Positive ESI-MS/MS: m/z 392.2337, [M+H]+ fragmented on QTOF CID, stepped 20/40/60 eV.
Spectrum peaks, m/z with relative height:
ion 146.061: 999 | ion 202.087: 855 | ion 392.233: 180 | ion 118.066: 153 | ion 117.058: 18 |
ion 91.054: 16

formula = C24H29N3O2
rdbe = 12
groups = amide; tertiary amine; benzene ring; piperazine
name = 1-{5-[4-(2-phenylethyl)piperazine-1-carbonyl]-2,3-dihydro-1H-indol-1-yl}propan-1-one
smiles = CCC(=O)N1CCc2cc(C(=O)N3CCN(CCc4ccccc4)CC3)ccc21
